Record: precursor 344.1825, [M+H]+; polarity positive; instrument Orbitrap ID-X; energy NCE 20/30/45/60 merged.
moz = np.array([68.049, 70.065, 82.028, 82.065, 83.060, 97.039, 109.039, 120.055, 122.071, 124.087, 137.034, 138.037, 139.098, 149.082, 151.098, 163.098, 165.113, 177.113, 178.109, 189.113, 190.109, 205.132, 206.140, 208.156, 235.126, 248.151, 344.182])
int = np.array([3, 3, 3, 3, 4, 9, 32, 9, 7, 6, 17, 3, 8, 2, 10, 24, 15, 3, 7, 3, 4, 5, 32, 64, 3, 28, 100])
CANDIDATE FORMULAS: C16H29N3OS2 (+0.1 ppm), C16H21N7O2 (-1.3 ppm), C14H31FNO3PS (+1.7 ppm), C13H30NO7P (-2.2 ppm), C10H27Cl2N9 (-4.1 ppm); 20 CHNOPSFCl formulas within 5 ppm
FORMULA: C16H21N7O2
FRAGMENTS: 248.151 C12H18N5O+; 208.156 C10H18N5+; 206.140 C10H16N5+; 163.098 C8H11N4+; 109.039 C5H5N2O+
GROUPS: amide, piperazine, pyrimidine
SMILES: CN(C)c1ccc(N2CCN(C(=O)COc3ncccn3)CC2)nn1
